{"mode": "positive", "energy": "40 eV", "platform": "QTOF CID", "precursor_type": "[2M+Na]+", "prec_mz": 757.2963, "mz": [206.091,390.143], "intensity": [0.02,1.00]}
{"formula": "C20H21N3O4", "smiles": "COC1CC(c2nnc(C)o2)N(C(=O)COc2ccc3ccccc3c2)C1", "name": "1-[(2R,4R)-4-methoxy-2-(5-methyl-1,3,4-oxadiazol-2-yl)pyrrolidin-1-yl]-2-(naphthalen-2-yloxy)ethan-1-one"}
